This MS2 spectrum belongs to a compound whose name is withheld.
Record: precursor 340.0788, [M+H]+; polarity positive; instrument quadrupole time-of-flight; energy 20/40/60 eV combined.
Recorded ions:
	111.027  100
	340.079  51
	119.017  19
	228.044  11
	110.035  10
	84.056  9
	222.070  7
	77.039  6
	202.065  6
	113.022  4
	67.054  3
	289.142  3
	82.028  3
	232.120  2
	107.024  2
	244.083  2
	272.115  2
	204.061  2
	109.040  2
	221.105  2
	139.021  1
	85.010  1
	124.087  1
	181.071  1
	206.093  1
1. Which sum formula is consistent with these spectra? C14H17N3O3S2
2. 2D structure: CC(C(=O)Nc1ccnn1C1CCS(=O)(=O)C1)c1cccs1
